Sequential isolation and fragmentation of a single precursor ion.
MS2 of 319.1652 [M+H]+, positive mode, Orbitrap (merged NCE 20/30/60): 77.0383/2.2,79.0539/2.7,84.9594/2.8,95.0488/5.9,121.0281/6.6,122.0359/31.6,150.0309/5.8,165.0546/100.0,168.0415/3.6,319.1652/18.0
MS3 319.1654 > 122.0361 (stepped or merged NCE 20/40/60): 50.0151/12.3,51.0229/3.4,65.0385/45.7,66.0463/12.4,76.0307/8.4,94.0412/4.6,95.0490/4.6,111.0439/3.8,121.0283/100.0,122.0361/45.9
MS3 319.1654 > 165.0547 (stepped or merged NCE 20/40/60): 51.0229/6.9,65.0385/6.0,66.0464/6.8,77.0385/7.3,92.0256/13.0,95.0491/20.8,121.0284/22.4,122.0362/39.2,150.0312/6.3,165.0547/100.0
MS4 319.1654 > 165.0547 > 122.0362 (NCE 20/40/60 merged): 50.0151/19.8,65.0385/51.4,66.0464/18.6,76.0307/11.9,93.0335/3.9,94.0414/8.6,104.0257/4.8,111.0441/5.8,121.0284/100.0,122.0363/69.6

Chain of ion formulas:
C17H23N2O4+ -(C10H17N2O2)-> C7H6O2+
C17H23N2O4+ -(C8H14N2O)-> C9H9O3+ -(C2H3O)-> C7H6O2+
FORMULA: C17H22N2O4
SMILES: COc1cccc(C(=O)N2CCC3(CC2)CNC(=O)C3)c1OC
NAME: 8-(2,3-dimethoxybenzoyl)-2,8-diazaspiro[4.5]decan-3-one
